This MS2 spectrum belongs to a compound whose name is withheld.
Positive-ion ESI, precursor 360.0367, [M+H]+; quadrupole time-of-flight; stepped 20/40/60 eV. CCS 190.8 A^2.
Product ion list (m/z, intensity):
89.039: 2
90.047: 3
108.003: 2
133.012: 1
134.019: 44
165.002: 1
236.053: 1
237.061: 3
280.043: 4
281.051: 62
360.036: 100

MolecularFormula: C17H13NO4S2. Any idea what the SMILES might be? c1ccc(C(=O)O)cc1-c1nc(-c2ccc(S(C)(=O)=O)cc2)cs1.
